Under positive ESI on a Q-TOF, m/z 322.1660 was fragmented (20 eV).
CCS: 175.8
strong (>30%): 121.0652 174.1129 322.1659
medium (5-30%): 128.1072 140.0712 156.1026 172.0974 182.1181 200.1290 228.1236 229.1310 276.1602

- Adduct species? [M+H]+
- Anyone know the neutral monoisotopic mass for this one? 321.1576
- Give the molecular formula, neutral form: C17H23NO5
- Best-matching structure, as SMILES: COCC1(C(=O)O)CCN(C(=O)C(C)Oc2ccccc2)CC1
